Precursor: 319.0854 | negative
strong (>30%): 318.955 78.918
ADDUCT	[M+Cl]-
FORMULA	C16H16N2O3
INSTRUMENT	Orbitrap ID-X
COLLISION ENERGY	merged NCE 15/20/60
